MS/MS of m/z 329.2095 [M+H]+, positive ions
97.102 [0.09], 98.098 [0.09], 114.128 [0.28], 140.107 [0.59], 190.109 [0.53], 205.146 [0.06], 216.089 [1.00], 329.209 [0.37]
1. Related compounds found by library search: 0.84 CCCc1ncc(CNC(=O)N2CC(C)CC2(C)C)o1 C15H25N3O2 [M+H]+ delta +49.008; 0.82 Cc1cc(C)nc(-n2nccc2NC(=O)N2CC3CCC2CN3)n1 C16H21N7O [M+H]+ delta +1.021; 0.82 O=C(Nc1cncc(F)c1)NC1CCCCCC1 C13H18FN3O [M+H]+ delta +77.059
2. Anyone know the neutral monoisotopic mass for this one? 328.2012
3. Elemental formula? C17H24N6O
4. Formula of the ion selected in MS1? C17H25N6O+
5. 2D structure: C(=O)(Nc1ccnn1-c1nc(C)cc(C)n1)N1CC(C)CC1(C)C
6. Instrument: Bruker timsTOF Pro 2
7. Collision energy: 20 eV
8. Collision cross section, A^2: 181.1
